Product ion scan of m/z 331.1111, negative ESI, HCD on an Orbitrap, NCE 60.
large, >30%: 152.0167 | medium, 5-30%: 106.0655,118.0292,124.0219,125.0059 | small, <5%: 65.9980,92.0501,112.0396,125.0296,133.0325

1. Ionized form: [M-H]-
2. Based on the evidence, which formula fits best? C17H20N2O3S
3. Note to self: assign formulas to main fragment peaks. 152.0167 C7H6NOS-; 125.0059 C6H5OS-; 124.0219 C6H6NS-; 118.0292 C7H4NO-; 106.0655 C7H8N-
4. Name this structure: ethyl 4,5-dimethyl-2-[(2-toluidinocarbonyl)amino]-3-thiophenecarboxylate
5. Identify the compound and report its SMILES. CCOC(=O)c1c(NC(=O)Nc2ccccc2C)sc(C)c1C
